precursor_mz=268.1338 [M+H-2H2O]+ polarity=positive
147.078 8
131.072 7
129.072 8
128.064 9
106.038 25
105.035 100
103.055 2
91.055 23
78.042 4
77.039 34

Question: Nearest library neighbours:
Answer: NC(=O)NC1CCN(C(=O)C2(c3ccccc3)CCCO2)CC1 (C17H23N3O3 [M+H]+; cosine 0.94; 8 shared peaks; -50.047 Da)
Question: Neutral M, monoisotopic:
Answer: 303.1471
Question: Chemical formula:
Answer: C17H21NO4
Question: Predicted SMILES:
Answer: CCOC1CC2CCC(C1)N2C(=O)c1ccc(C(=O)O)cc1
Question: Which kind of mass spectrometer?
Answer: Bruker timsTOF Pro 2
Question: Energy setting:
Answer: 40 eV
Question: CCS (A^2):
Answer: 163.5
